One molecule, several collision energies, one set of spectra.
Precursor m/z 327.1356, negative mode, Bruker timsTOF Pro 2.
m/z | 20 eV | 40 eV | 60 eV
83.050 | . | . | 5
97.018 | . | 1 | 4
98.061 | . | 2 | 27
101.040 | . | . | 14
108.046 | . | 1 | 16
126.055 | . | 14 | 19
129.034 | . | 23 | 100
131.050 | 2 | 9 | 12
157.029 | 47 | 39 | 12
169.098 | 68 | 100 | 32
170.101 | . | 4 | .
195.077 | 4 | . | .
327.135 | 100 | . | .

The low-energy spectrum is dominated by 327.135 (C18H19N2O4-), the high-energy spectrum by 129.034 (C9H5O-).
1. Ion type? [M-H]-
2. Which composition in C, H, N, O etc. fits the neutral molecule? C18H20N2O4
3. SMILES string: NC(=O)C12CCOCC1CN(C(=O)Cc1cc3ccccc3o1)C2
